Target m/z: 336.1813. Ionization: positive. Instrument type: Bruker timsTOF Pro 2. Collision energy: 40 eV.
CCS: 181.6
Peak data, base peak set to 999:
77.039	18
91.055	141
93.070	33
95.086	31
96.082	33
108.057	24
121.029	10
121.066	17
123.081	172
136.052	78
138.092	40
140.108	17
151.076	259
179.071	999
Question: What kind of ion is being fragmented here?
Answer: [M+H]+
Question: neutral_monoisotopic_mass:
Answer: 335.1733
Question: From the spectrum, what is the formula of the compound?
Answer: C18H25NO5
Question: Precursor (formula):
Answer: C18H26NO5+
Question: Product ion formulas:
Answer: 179.071 C10H11O3+, 151.076 C9H11O2+, 138.092 C8H12NO+, 136.052 C8H8O2+, 123.081 C8H11O+, 96.082 C6H10N+, 93.070 C7H9+, 91.055 C7H7+
Question: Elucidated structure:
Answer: C(=O)(O)CCC1CCCN(C(=O)c2cc(OC)c(C)c(OC)c2)C1
Question: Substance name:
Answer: 3-[1-(3,5-dimethoxy-4-methylbenzoyl)piperidin-3-yl]propanoic acid
